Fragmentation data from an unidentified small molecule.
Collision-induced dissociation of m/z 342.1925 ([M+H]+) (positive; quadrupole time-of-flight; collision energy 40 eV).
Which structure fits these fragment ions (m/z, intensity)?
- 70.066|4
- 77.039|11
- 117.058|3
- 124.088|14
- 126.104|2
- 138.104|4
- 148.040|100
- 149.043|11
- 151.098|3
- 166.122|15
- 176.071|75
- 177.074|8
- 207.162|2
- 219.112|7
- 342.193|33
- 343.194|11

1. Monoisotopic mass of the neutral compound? 341.1852
2. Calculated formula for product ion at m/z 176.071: C10H10NO2+
3. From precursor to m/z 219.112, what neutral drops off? C6H9N3
4. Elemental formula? C18H23N5O2
5. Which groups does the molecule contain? tertiary amine; benzene ring
6. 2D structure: CC(C)c1nnc2n1CCN(CCCn1c(=O)oc3ccccc31)C2
